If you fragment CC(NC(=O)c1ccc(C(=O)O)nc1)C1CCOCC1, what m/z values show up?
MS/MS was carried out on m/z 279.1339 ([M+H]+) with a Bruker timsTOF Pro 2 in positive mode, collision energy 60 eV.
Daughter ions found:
- <5%: 79.054; 81.069; 96.044; 113.108; 121.040
- 5-30%: 65.040; 71.050; 77.038; 78.034; 83.086; 91.054; 93.070; 113.096
- >30%: 67.054; 69.070; 95.086
CCS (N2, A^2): 170.1
